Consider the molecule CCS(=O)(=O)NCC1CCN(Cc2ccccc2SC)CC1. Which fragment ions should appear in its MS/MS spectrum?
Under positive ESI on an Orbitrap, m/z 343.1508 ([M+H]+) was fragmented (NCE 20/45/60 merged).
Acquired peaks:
Mz: 343.151 h: 0.702 ion: C16H27N2O2S2+
Mz: 137.042 h: 1.000 ion: C8H9S+
Mz: 93.070 h: 0.069 ion: C7H9+
Mz: 91.054 h: 0.055 ion: C7H7+
Mz: 44.979 h: 0.365 ion: CHS+
